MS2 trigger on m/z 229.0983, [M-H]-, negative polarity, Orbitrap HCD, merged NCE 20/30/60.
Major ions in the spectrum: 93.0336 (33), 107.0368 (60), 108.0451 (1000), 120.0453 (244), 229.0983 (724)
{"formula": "C13H14N2O2", "smiles": "Nc1ccc(O)c(Cc2cc(N)ccc2O)c1", "name": "2,2'-Methylenebis(4-aminophenol)"}
